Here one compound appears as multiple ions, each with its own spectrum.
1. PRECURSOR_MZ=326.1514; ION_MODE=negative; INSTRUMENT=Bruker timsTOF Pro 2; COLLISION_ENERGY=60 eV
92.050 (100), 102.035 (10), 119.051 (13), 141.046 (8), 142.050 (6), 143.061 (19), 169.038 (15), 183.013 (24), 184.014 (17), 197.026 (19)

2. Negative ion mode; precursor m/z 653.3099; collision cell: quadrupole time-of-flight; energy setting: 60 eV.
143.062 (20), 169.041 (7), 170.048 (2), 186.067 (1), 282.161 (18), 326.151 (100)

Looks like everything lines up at 327.1587 from 326.1514 as [M-H]-, 327.1586 from 653.3099 as [2M-H]- neutral.
Predicted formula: C18H21N3O3. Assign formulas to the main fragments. from the [M-H]- precursor, 143.061 C9H7N2-; 142.050 C6H8NO3-; 141.046 C9H5N2-; 119.051 C8H7O-; 92.050 C6H6N-. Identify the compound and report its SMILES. O=C(O)CCC1CCCN(C(=O)c2cncn2-c2ccccc2)C1.
